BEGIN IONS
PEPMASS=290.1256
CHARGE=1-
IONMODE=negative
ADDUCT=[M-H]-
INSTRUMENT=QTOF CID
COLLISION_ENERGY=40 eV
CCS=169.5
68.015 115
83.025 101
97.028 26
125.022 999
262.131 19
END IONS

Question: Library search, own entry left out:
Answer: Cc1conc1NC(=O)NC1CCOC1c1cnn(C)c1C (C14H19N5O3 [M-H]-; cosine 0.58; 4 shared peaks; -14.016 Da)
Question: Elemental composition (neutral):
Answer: C13H17N5O3
Question: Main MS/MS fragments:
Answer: 83.025 C3H3N2O-, 68.015 C3H2NO-
Question: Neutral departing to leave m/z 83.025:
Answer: C10H13N3O2
Question: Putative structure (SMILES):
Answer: C1(NC(=O)Nc2ccon2)CCOC1c1cnn(C)c1C
